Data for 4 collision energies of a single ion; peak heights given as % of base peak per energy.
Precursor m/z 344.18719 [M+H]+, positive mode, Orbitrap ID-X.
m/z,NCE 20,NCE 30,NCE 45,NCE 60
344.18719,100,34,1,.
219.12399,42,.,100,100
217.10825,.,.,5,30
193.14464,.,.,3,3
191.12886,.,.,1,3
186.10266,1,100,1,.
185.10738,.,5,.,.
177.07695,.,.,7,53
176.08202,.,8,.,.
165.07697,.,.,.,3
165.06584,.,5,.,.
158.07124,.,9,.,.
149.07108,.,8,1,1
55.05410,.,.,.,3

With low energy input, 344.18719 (C18H23FN5O+) is the prominent product ion; with high energy input, 219.12399 (C11H15N4O+) is.
{"formula": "C18H22FN5O", "smiles": "Cc1ccc(NC(=O)Nc2c(C)nc(N3CCCC3)nc2C)cc1F"}
